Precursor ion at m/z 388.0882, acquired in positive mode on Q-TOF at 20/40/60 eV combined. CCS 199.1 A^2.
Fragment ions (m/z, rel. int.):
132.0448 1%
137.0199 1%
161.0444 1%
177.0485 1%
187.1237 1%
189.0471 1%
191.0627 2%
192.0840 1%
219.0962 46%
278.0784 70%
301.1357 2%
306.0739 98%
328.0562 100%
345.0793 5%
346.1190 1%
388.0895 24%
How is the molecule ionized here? [M+Na]+. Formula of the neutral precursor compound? C15H19N5O2S2. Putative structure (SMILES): CC(Sc1nc(N)c2c3c(sc2n1)CCCCC3)C(=O)NC(N)=O. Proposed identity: [2-({3-amino-8-thia-4,6-diazatricyclo[7.5.0.0,2,7]tetradeca-1(9),2,4,6-tetraen-5-yl}sulfanyl)propanoyl]urea.
